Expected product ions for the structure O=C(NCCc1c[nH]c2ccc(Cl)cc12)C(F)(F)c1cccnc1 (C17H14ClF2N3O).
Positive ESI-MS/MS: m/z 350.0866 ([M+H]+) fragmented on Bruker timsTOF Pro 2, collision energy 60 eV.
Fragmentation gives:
143.0735 / 100; 129.0396 / 20; 178.0425 / 10; 142.0661 / 10; 115.0550 / 9; 117.0586 / 7; 116.0623 / 5; 128.0312 / 4; 79.0422 / 3; 177.0351 / 2; 173.0529 / 2
CCS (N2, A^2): 168.8
